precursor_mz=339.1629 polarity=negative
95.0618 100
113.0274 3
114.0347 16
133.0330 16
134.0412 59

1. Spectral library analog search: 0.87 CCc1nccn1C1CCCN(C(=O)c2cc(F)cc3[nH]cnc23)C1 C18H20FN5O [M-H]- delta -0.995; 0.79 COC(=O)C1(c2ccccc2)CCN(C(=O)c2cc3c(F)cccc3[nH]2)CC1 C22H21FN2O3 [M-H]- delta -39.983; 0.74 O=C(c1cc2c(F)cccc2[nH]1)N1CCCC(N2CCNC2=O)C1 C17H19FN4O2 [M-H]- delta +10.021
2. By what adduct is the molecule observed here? [M-H]-
3. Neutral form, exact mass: 340.1699
4. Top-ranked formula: C19H21FN4O
5. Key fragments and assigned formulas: 134.0412 C8H5FN-, 133.0330 C8H4FN-, 114.0347 C8H4N-, 95.0618 C5H7N2-
6. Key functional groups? amide, benzene ring, indole, pyrrolidine, pyrazole, aryl fluoride
7. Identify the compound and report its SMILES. Cc1cc(C)n(CC2CCCN2C(=O)c2cc3cc(F)ccc3[nH]2)n1
8. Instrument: Bruker timsTOF Pro 2
9. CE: 60 eV
10. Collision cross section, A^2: 183.6
